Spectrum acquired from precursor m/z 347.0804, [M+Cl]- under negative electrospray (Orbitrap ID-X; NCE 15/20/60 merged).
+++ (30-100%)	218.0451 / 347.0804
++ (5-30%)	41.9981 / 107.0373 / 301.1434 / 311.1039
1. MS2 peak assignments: 311.1039 C17H15N2O4-; 218.0451 C11H8NO4-; 41.9981 CNO-
2. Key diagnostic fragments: 41.9981 = cyanate
3. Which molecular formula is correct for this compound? C17H16N2O4
4. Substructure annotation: alcohol; urea; benzene ring; furan
5. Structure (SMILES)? c1(NC(=O)NCC(O)c2ccc(-c3ccco3)o2)ccccc1
